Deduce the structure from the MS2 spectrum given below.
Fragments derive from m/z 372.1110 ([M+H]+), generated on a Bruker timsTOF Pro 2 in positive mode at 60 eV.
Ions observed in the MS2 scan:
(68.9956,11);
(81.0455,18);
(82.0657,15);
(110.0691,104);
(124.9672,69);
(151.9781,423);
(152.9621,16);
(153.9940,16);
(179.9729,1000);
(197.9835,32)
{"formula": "C15H16F3N5OS", "groups": "amide; aniline nitrogen; piperidine; thiazole; trifluoromethyl", "smiles": "CN(c1cccnn1)C1CCN(C(=O)c2ncsc2C(F)(F)F)CC1"}
